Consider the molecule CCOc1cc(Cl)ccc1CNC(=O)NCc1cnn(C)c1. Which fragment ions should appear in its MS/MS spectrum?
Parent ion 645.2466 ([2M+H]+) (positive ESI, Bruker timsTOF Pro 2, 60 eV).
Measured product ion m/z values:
169.042 : 100;
83.061 : 47;
95.061 : 24;
138.066 : 21;
141.047 : 9;
133.066 : 7;
141.010 : 6;
125.015 : 5
CCS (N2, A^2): 241.5
